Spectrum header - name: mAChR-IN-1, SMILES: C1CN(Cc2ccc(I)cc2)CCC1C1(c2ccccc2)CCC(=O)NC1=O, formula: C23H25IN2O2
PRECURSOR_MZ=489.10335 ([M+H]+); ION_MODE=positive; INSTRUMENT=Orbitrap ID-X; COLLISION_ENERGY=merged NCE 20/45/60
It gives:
489.10351 ... 62
216.95122 ... 999
90.04610 ... 112
82.06483 ... 101
